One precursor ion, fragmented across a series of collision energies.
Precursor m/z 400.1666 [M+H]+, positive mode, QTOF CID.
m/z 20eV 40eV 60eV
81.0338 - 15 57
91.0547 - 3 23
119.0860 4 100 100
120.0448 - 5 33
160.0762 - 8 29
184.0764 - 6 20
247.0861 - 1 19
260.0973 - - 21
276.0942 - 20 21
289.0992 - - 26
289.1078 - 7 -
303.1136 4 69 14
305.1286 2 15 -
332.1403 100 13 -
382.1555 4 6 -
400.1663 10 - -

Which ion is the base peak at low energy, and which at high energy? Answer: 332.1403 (C20H18N3O2+) and 119.0860 (C9H11+), respectively.
1. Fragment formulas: 332.1403 C20H18N3O2+, 305.1286 C19H17N2O2+, 303.1136 C19H15N2O2+, 260.0973 C17H12N2O+, 247.0861 C16H11N2O+, 184.0764 C12H10NO+, 160.0762 C10H10NO+, 120.0448 C7H6NO+
2. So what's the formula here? C24H21N3O3
3. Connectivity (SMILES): CCc1ccc(C2c3c(-c4ccccc4O)n[nH]c3C(=O)N2Cc2ccco2)cc1
